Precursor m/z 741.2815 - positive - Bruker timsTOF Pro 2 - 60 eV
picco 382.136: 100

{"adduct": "[2M+Na]+", "formula": "C16H20F3N3O3"}
